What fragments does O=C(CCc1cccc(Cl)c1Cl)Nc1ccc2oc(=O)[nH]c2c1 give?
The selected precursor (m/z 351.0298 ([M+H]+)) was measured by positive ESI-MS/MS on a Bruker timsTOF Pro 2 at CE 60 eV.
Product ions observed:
{75.024, 59}; {80.051, 520}; {101.039, 366}; {102.047, 593}; {106.030, 35}; {107.061, 194}; {108.045, 1000}; {123.000, 72}; {137.016, 546}; {151.051, 57}; {158.977, 414}; {172.992, 191}
CCS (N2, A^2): 177.8
